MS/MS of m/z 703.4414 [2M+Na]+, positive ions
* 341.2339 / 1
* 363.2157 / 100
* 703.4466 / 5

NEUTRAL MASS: 340.2263
FORMULA: C20H28N4O
PRECURSOR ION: C40H56N8NaO2+
FRAGMENTS: 363.2157 C20H28N4NaO+
INSTRUMENT: Bruker timsTOF Pro 2
COLLISION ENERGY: 20 eV
CCS: 271.6
